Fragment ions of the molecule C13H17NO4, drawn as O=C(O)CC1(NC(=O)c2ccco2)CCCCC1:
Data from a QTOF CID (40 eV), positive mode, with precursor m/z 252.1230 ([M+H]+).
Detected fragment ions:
MAJOR, >30%: 81.0701 [C6H9+], 95.0134 [C5H3O2+], 112.0398 [C5H6NO2+]. MODERATE, 5-30%: 79.0545 [C6H7+], 95.0861 [C7H11+], 123.0807 [C8H11O+]. MINOR, <5%: 67.0553 [C5H7+], 69.0338 [C4H5O+], 77.0396 [C6H5+], 105.0698 [C8H9+].
CCS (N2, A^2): 152.6
